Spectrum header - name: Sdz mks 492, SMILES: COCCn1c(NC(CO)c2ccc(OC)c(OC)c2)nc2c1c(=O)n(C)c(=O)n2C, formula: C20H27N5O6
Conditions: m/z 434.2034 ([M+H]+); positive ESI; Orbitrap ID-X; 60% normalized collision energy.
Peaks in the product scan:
59.049|4.4 <C3H7O+>,83.049|5.5,91.054|13.2 <C7H7+>,95.049|3.7 <C6H7O+>,121.065|100.0 <C8H9O+>,137.060|6.2 <C8H9O2+>,138.068|17.4 <C8H10O2+>,139.062|4.1,139.075|10.1 <C8H11O2+>,149.060|25.5 <C9H9O2+>,150.068|2.1 <C9H10O2+>,151.075|4.5 <C9H11O2+>,153.091|2.1 <C9H13O2+>,166.063|3.0 <C9H10O3+>,181.086|2.7 <C10H13O3+>,196.083|12.0 <C7H10N5O2+>,254.126|2.1 <C10H16N5O3+>
